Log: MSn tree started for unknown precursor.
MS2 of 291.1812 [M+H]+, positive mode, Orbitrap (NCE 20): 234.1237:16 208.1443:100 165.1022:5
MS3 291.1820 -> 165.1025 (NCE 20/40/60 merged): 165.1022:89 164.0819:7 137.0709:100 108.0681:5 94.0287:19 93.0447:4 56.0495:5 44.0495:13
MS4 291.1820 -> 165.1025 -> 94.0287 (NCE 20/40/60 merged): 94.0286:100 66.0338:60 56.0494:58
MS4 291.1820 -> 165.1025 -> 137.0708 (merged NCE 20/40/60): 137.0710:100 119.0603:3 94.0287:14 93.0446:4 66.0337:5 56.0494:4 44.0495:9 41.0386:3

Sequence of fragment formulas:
C15H23N4O2+ -(C6H10N2O)-> C9H13N2O+ -(C4H9N)-> C5H4NO+
C15H23N4O2+ -(C6H10N2O)-> C9H13N2O+ -(C2H4)-> C7H9N2O+
Q: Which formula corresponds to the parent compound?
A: C15H22N4O2
Q: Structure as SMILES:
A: CCOc1cccc(N2CCN(C(=O)NC3CC3)CC2)n1
